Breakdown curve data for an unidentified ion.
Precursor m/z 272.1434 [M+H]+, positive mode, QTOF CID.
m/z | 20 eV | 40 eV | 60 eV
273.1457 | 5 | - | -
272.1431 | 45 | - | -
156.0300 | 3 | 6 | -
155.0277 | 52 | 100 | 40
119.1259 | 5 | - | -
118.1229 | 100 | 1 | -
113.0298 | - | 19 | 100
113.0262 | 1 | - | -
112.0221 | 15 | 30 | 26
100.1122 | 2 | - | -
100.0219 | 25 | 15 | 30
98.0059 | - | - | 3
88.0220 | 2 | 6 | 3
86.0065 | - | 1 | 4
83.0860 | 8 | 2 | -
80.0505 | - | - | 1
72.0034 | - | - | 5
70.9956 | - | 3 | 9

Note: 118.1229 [C6H16NO+] is the top peak at low CE, replaced by 113.0298 [C5H7NS+] once the energy is high.
Assign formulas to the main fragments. 155.0277 C6H7N2OS+, 118.1229 C6H16NO+, 113.0298 C5H7NS+, 112.0221 C5H6NS+, 100.0219 C4H6NS+
Predicted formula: C12H21N3O2S
Compound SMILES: Cc1ncc(CNC(=O)NC(CO)CC(C)C)s1
